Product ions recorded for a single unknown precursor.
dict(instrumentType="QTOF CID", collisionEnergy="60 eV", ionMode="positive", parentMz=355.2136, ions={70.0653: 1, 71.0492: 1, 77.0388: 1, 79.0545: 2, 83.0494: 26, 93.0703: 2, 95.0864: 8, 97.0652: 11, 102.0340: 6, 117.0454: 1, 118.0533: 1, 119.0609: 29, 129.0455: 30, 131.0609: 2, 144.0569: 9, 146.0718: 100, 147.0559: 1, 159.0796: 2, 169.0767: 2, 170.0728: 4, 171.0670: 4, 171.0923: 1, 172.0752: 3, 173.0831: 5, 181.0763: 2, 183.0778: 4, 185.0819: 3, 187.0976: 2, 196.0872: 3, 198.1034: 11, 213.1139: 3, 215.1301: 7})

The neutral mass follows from [M+H]+ as 355.2136 - 1.0073 = 354.2063 Da.
Elemental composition C20H26N4O2 (+2.1 ppm, RDBE 10), picked from 39 formulas within 10 ppm.
Peak-by-peak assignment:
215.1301 C12H15N4+, loss of C8H12O2
198.1034 C12H12N3+, loss of C8H15NO2
146.0718 C8H8N3+, loss of C12H19NO2
144.0569 C8H6N3+, loss of C12H21NO2
129.0455 C8H5N2+, loss of C12H22N2O2
102.0340 C7H4N+, loss of C13H23N3O2
97.0652 C6H9O+, loss of C14H18N4O
95.0864 C7H11+, loss of C13H16N4O2
83.0494 C5H7O+, loss of C15H20N4O
Fragments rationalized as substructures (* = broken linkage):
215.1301 *Nc1nc2ccccc2nc1N1CCCC1
198.1034 *c1nc2ccccc2nc1N1CCCC1
146.0718 *Nc1nc2ccccc2nc1*
144.0569 *Nc1nc2ccccc2nc1*
Spectrum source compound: CC(C(=O)Nc1nc2ccccc2nc1N1CCCC1)C1CCOCC1, C20H26N4O2.
Record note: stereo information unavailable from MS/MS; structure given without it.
